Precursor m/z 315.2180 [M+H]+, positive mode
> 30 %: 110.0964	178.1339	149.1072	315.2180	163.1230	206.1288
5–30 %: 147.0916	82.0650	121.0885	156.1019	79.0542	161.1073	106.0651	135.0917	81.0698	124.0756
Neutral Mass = 314.2107
Formula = C18H26N4O
Fragments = 206.1288 C11H16N3O+; 178.1339 C10H16N3+; 163.1230 C10H15N2+; 149.1072 C9H13N2+; 110.0964 C7H12N+
Smiles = CN(C)c1nccc2c1CN(C(=O)C13CCCC1NCC3)CC2
Instrument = Orbitrap ID-X, MSn scans merged into one pseudo-MS2
Collision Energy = stepped or merged NCE 20/30/40/60
